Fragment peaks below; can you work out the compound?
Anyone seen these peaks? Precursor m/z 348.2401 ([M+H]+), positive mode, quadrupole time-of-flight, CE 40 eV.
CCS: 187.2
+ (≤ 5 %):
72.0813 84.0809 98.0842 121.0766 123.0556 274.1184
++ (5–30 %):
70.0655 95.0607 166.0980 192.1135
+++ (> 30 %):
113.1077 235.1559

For [M+H]+ the neutral molecule weighs 348.2401 - 1.0073 = 347.2328.
Considering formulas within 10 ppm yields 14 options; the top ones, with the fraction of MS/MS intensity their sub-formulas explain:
C15H30FN5O3 -1.3 ppm, 85%
C18H29N5O2 +2.0 ppm, 100%
C13H30ClN9 +4.5 ppm, 99%
C16H28F3N5 +9.1 ppm, 100%
NOTE: C18H29N5O2 and C16H28F3N5 tie on coverage -> reporting C18H29N5O2 (+2.0 ppm, RDBE 7)
How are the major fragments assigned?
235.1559 C12H19N4O+, loss of C6H11NO
192.1135 C10H14N3O+, loss of C8H16N2O
166.0980 C8H12N3O+, loss of C10H18N2O
113.1077 C6H13N2+, loss of C12H17N3O2
98.0842 C5H10N2+, loss of C13H20N3O2
95.0607 C5H7N2+, loss of C13H23N3O2
70.0655 C4H8N+, loss of C14H22N4O2
Structural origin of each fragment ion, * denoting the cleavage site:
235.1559 *C(C)N1CCN(C(=O)Cc2cnn(C)c2)CC1
192.1135 *CCN(CC*)C(=O)Cc1cnn(C)c1
113.1077 *C(C)N1CCN(*)CC1
95.0607 *Cc1cnn(C)c1
Here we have 2-{4-[2-(1-methyl-1H-pyrazol-4-yl)acetyl]piperazin-1-yl}-1-(piperidin-1-yl)propan-1-one, C18H29N5O2, whose SMILES is c1c(CC(=O)N2CCN(C(C)C(=O)N3CCCCC3)CC2)cnn1C.
